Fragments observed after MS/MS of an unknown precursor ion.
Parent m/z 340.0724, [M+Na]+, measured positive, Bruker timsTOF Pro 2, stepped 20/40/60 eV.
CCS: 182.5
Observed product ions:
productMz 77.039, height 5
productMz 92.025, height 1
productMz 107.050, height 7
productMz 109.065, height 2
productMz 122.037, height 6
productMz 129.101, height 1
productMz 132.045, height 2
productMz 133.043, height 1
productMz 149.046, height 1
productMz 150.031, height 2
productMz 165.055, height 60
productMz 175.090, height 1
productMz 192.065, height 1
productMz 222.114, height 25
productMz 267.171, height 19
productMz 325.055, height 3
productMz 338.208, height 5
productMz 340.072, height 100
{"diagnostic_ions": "77.039 = phenyl", "formula": "C15H15N3O3S", "groups": "amide; methoxy; benzene ring; imidazole; thiazole", "smiles": "c1cc(OC)c(C(=O)NCc2cn3ccsc3n2)cc1OC"}
